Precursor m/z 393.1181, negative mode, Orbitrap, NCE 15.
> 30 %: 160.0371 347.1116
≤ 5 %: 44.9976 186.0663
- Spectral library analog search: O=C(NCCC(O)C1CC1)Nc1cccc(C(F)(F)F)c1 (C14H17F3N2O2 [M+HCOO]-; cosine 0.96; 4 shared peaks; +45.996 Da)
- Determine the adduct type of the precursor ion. [M+HCOO]-
- Possible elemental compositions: C17H15F3N4O (+0.3 ppm), C16H19F3O5 (+4.1 ppm), C16H20ClF3N2O (-5.0 ppm); 47 CHNOPSFCl formulas within 5 ppm
- what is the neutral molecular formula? C17H15F3N4O
- Functional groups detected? urea, benzene ring, imidazole, trifluoromethyl
- Report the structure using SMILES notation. Cc1nc2cc(NC(=O)Nc3cccc(C(F)(F)F)c3)ccc2n1C
